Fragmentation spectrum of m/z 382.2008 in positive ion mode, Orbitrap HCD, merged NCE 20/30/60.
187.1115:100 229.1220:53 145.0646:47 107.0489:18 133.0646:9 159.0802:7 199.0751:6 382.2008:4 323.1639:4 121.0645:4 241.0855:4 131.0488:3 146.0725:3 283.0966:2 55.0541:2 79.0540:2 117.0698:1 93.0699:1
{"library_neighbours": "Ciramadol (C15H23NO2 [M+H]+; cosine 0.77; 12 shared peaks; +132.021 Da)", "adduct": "[M+NH4]+", "formula": "C23H24O4", "rdbe": "12", "class": "Benzenoids > Benzene and substituted derivatives > Diphenylmethanes", "name": "cyclofenil", "smiles": "CC(=O)Oc1ccc(C(=C2CCCCC2)c2ccc(OC(C)=O)cc2)cc1"}
